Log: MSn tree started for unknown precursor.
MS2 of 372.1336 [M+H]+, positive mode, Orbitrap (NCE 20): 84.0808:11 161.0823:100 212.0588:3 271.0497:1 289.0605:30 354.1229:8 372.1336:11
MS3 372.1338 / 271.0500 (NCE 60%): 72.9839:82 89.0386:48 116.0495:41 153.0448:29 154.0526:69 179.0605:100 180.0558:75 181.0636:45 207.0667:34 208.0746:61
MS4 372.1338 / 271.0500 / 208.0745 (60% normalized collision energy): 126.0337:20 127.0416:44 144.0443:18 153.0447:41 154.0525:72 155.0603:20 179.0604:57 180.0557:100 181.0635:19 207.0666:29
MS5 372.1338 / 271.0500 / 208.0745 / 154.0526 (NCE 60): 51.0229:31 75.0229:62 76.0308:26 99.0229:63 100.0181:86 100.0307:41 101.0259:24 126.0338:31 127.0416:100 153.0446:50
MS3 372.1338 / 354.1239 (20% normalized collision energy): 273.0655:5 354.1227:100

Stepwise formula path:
C17H19ClN7O+, minus C5H11NO gives C12H8ClN6+
C17H19ClN7O+, minus H2O gives C17H17ClN7+
Formula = C17H18ClN7O
Class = Carboxylic acid derivatives
Smiles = O=C(Nc1cn[nH]c1-c1ccccn1)c1nn(C2CCNCC2)cc1Cl
